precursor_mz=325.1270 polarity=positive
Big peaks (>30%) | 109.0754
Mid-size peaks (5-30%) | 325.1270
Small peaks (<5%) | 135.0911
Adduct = [M+H]+
Formula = C15H15F3N4O
Smiles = Cn1ncc2c1CCCN(C(=O)c1ncccc1C(F)(F)F)C2
Instrument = Orbitrap ID-X
Collision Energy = NCE 20%
